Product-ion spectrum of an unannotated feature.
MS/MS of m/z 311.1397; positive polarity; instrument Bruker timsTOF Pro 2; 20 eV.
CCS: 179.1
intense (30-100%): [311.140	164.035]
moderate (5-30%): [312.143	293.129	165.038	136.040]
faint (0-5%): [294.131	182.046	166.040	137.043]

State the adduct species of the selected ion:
[M+H]+
Mass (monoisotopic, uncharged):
310.1317
Best-matching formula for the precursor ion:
C18H19N2O3+
Annotated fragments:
293.129 C18H17N2O2+, 164.035 C8H6NO3+, 136.040 C7H6NO2+
Composition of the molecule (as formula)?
C18H18N2O3
What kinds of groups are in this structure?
amide; benzene ring; pyridine
Proposed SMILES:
O=C(Nc1ccc(C2CCC2)cc1)c1ccc2c(n1)OCCO2
What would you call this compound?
N-(4-cyclobutylphenyl)-2H,3H-[1,4]dioxino[2,3-b]pyridine-6-carboxamide
